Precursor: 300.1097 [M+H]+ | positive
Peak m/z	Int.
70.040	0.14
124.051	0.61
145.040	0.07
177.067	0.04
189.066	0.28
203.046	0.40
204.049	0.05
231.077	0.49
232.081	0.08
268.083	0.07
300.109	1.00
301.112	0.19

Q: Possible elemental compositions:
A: C14H13N5O3 (+2.0 ppm), C12H15F2N5S (+2.7 ppm), C9H22ClN5S2 (+6.4 ppm), C11H17N5O3S (-9.3 ppm); 32 CHNOPSFCl formulas within 10 ppm
Q: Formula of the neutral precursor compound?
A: C14H13N5O3
Q: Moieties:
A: ester; methoxy; benzene ring
Q: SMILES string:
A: c1ncnn1CCc1nc(-c2ccc(C(=O)OC)cc2)no1
Q: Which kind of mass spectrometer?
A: Bruker timsTOF Pro 2
Q: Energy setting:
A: 20 eV
Q: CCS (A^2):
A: 179.6
